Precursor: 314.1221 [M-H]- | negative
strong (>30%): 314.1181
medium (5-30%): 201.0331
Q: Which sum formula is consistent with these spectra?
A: C18H21NO2S
Q: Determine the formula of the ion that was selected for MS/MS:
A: C18H20NO2S-
Q: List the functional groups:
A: amide; alcohol; thioether; benzene ring
Q: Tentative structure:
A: c1ccc(C)cc1CC(=O)NCC(O)c1ccc(SC)cc1
Q: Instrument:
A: Orbitrap ID-X
Q: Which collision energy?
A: NCE 20%
